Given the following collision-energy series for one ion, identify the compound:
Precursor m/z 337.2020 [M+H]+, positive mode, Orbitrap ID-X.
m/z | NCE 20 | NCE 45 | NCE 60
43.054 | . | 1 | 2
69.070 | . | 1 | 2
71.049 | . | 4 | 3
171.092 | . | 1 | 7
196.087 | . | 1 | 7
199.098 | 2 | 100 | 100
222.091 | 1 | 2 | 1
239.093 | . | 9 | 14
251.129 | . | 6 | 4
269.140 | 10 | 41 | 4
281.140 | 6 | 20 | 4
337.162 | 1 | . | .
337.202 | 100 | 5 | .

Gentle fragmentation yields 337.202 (C20H25N4O+) as the main ion, while stronger fragmentation makes 199.098 (C11H11N4+) the main ion.
1. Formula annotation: C20H24N4O
2. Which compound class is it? Quinolines and derivatives / Aminoquinolines and derivatives
3. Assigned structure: n1c(-c2cc3ccc(C)cc3nc2NC2CCCC2)noc1CCC
